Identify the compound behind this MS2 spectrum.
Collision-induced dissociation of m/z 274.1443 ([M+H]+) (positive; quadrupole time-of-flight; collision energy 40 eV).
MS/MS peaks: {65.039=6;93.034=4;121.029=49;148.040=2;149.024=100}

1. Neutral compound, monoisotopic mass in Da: 273.1365
2. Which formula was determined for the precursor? C16H20NO3+
3. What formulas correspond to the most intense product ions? 149.024 C8H5O3+, 121.029 C7H5O2+, 93.034 C6H5O+, 65.039 C5H5+
4. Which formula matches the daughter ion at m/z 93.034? C6H5O+
5. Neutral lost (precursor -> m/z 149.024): C8H15N
6. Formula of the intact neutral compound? C16H19NO3
7. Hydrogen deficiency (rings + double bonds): 8
8. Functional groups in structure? carboxylic acid; amide; benzene ring
9. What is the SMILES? C=CCN(C(=O)c1cccc(C(=O)O)c1)C1CCCC1
